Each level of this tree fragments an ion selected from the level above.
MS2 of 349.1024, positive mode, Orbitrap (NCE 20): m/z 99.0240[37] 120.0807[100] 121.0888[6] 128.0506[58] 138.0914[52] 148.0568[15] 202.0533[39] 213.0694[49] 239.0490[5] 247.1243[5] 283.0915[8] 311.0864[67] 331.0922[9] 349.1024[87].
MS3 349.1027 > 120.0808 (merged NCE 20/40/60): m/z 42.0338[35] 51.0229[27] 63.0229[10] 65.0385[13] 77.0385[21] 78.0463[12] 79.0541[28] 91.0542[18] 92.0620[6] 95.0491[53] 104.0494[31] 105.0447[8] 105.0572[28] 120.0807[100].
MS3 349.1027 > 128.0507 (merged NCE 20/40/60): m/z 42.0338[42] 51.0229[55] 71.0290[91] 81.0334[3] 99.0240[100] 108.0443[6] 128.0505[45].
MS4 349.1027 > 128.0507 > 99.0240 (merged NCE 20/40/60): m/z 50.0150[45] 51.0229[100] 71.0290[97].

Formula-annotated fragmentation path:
C14H19F2N2O4S+ -(C6H9F2NO4S)-> C8H10N+
C14H19F2N2O4S+ -(C8H12FNO3S)-> C6H7FNO+ -(CH3N)-> C5H4FO+
1. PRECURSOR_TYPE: [M+H]+
2. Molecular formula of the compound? C14H18F2N2O4S
3. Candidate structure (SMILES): CN(C)c1cccc(S(=O)(=O)N2CCC(F)(F)C(C(=O)O)C2)c1
